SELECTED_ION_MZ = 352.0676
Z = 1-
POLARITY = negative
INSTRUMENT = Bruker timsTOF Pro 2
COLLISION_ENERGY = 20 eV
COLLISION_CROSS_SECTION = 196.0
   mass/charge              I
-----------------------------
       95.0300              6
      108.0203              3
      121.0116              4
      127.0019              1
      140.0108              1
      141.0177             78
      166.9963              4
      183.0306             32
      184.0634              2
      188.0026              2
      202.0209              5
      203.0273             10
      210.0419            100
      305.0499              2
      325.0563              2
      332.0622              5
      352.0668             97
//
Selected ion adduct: [M-H]-. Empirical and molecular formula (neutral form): C17H12FN5OS. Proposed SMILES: CSc1cccc(F)c1C(=O)Nc1cnn(-c2ncccc2C#N)c1.
